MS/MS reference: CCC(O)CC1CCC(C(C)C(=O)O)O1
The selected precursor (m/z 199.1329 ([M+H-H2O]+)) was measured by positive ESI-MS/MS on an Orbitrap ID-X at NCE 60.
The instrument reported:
mass/charge,intensity
41.0385,16
43.0177,14
53.0384,14
55.0177,8
55.0540,100
57.0333,6
57.0696,9
65.0383,8
67.0539,17
69.0696,8
79.0539,94
81.0695,91
83.0488,7
91.0538,35
93.0695,11
95.0488,14
105.0696,9
